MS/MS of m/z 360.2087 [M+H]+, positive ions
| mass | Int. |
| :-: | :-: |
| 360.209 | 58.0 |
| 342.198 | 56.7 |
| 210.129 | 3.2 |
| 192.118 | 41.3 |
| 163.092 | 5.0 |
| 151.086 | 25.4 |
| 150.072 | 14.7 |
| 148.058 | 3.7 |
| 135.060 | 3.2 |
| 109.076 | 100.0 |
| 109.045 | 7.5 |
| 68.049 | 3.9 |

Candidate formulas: C20H26FN3O2 (+1.4 ppm), C20H29N3OS (-4.8 ppm), C14H31ClFN3O4 (+7.5 ppm), C16H22FN9 (+8.9 ppm); 43 CHNOPSFCl formulas within 10 ppm. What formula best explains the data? C20H26FN3O2. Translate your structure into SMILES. Cc1nn(C)cc1CCC(=O)N1CCC(O)(Cc2ccccc2F)CC1. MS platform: Bruker timsTOF Pro 2. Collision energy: stepped 20/40/60 eV. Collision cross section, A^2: 191.3.
